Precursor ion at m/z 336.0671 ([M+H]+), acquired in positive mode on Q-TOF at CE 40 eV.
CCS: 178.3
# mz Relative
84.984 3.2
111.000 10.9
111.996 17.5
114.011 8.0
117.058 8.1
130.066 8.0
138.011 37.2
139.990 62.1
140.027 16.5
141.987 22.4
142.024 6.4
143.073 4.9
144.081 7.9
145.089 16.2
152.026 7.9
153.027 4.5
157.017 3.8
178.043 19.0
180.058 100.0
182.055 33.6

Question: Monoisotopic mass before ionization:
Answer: 335.0592
Question: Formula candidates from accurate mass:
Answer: C16H15Cl2N3O (+1.8 ppm), C11H14FN3O6S (+3.3 ppm), C13H19FNO2PS2 (+5.8 ppm), C12H19ClN3O2PS (-7.7 ppm), C13H19Cl2N3OS (-8.3 ppm); 93 CHNOPSFCl formulas within 10 ppm
Question: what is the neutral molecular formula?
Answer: C16H15Cl2N3O
Question: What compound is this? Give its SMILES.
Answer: O=C(NC1CCN(c2cccc(Cl)c2)C1)c1ccncc1Cl
Question: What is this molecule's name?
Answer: 3-chloro-N-[1-(3-chlorophenyl)pyrrolidin-3-yl]pyridine-4-carboxamide
